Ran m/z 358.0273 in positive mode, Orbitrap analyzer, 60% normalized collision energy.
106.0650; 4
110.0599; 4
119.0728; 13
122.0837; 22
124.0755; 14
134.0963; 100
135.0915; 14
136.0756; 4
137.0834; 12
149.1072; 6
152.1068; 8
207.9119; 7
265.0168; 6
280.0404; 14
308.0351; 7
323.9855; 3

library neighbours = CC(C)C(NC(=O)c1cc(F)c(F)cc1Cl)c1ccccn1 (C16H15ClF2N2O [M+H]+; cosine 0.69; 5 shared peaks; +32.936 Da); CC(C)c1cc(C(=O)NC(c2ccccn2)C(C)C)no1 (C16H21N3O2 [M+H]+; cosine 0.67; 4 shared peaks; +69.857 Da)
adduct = [M+H]+
neutral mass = 357.0202
formula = C15H14Cl3N3O
fragments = 323.9855 C14H9Cl3N3+, 308.0351 C14H12Cl2N3O+, 280.0404 C13H12Cl2N3+, 207.9119 C6HCl3NO+, 149.1072 C9H13N2+, 135.0915 C8H11N2+, 134.0963 C9H12N+, 119.0728 C8H9N+
groups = amide; pyridine; aryl chloride
smiles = Cc1ccnc(C(C)C)c1NC(=O)c1cc(Cl)c(Cl)nc1Cl
